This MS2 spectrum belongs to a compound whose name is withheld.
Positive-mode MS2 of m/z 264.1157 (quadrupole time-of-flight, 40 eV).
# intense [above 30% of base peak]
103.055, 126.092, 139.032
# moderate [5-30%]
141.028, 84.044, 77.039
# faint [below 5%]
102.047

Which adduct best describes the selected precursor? [M+H-NH3]+. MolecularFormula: C15H21ClN2O. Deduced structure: c1cccc(C(C)N(C(=O)CCCN)C2CC2)c1Cl.
